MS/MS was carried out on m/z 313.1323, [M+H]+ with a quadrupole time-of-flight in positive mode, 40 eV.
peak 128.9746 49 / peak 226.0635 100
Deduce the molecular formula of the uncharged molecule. C15H21ClN2O3
What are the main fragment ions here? 226.0635 C11H13ClNO2+; 128.9746 C5H2ClO2+
Inferred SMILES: c1(C(=O)N2CCCCC2CN2CCOCC2)ccoc1Cl
